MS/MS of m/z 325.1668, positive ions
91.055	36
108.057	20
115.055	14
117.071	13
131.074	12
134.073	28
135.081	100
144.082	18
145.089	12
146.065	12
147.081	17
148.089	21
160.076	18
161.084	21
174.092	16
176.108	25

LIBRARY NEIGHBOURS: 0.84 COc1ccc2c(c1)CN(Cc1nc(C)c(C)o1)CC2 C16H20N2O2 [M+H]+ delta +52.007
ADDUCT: [M+H]+
FORMULA: C18H20N4O2
PRECURSOR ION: C18H21N4O2+
FRAGMENTS: 176.108 C11H14NO+, 161.084 C8H9N4+, 160.076 C10H10NO+, 144.082 C10H10N+, 135.081 C9H11O+, 134.073 C7H8N3+, 108.057 C5H6N3+, 91.055 C7H7+
DIAGNOSTIC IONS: 91.055 = benzyl/tropylium
SMILES: C1Cc2ccc(OC)cc2CN1Cc1cc(-c2cnn(C)c2)no1
INSTRUMENT: Bruker timsTOF Pro 2
COLLISION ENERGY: 60 eV
CCS: 186.2
